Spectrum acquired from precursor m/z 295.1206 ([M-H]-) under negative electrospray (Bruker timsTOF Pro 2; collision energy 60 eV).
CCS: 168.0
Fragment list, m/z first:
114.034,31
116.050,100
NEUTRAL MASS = 296.1273
FORMULA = C16H16N4O2
SMILES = C1(n2c(C)nnc2COC(=O)c2cccc3cc[nH]c23)CC1
NAME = (4-cyclopropyl-5-methyl-4H-1,2,4-triazol-3-yl)methyl 1H-indole-7-carboxylate
